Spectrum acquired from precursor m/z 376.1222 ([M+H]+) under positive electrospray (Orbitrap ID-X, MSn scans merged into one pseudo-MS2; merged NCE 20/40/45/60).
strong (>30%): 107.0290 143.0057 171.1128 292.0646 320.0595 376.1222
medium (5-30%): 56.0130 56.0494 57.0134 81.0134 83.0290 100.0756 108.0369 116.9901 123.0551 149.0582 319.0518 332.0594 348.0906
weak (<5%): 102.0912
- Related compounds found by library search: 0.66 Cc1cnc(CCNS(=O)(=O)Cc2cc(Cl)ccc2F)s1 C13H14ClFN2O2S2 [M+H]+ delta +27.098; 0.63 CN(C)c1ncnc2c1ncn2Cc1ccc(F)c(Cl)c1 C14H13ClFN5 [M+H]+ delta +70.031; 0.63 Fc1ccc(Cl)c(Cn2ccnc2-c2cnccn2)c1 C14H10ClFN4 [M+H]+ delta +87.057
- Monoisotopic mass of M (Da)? 375.1150
- What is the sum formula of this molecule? C19H19ClFN3O2
- Main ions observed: 292.0646 C14H12ClFN3O+, 143.0057 C7H5ClF+, 107.0290 C7H4F+
- double_bond_equivalents: 11
- Compound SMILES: CCOc1cc2ncnc(NCc3c(F)cccc3Cl)c2cc1OCC
